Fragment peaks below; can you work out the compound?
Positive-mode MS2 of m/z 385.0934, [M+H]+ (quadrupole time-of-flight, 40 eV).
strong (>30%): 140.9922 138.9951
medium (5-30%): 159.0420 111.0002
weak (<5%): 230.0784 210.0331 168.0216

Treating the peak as [M+H]+ leaves a neutral of 385.0934 - 1.0073 = 384.0861 Da.
Formula: C18H16ClF3N2O2, +2.3 ppm, RDBE 10 (one of 183 candidates at 10 ppm).
The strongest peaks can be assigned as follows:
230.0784 C11H11F3NO+, loss of C7H6ClNO
168.0216 C8H7ClNO+, loss of C10H10F3NO
159.0420 C8H6F3+, loss of C10H11ClN2O2
Structural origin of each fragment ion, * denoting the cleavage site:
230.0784 *CCC(=O)NCc1cccc(C(F)(F)F)c1
168.0216 *CNC(=O)c1ccc(Cl)cc1
159.0420 *Cc1cccc(C(F)(F)F)c1
Formula C18H16ClF3N2O2 - structure O=C(CCNC(=O)c1ccc(Cl)cc1)NCc1cccc(C(F)(F)F)c1.
